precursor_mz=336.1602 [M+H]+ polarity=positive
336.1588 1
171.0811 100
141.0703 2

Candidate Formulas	C8H20F3N7O4 (+0.1 ppm), C12H23FN5O3P (+2.0 ppm), C21H21NO3 (+2.3 ppm), C14H26FN3OS2 (+8.3 ppm); 43 CHNOPSFCl formulas within 10 ppm
Formula	C21H21NO3
Smiles	c1cccc2ccc(OC)c(CNCc3cccc4c3OCCO4)c12
Name	[(2,3-dihydro-1,4-benzodioxin-5-yl)methyl][(2-methoxynaphthalen-1-yl)methyl]amine
Instrument	Bruker timsTOF Pro 2
Collision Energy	20 eV
Ccs	177.9
